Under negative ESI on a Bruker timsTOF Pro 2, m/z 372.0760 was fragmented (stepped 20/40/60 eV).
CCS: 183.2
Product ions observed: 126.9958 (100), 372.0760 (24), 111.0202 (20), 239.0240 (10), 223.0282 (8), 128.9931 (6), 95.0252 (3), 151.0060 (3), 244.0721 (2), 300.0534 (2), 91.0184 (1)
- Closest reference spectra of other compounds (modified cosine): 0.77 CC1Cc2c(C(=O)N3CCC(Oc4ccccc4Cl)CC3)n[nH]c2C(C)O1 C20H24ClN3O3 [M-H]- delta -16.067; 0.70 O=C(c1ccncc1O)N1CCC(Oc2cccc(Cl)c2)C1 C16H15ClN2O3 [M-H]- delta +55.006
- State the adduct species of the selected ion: [M-H]-
- Possible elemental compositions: C18H16ClN3O4 (+0.9 ppm), C13H21F2NO5S2 (+1.0 ppm), C12H16F4N3O4P (+4.9 ppm); 141 CHNOPSFCl formulas within 10 ppm
- Suggest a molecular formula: C18H16ClN3O4
- Please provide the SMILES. COc1ccc(-c2nonc2NC(=O)C(C)Oc2ccccc2Cl)cc1
